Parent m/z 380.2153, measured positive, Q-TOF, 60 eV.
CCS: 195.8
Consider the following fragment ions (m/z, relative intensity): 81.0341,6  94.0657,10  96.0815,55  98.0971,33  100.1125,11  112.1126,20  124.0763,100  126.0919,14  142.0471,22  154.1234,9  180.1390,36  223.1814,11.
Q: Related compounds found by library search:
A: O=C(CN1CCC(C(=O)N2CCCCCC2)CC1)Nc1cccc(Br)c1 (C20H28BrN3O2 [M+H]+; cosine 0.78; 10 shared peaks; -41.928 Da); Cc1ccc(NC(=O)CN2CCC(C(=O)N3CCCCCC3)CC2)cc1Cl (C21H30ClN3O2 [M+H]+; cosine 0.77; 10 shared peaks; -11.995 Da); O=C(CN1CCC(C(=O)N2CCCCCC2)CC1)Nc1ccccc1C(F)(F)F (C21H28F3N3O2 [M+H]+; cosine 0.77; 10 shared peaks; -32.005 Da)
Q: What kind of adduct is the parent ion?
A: [M+H]+
Q: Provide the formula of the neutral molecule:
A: C20H27F2N3O2
Q: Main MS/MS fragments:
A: 142.0471 C7H6F2N+, 126.0919 C7H12NO+, 112.1126 C7H14N+, 98.0971 C6H12N+, 96.0815 C6H10N+
Q: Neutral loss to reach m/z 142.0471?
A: C13H22N2O2
Q: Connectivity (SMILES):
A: O=C(CN1CCC(C(=O)N2CCCCCC2)CC1)Nc1cc(F)ccc1F
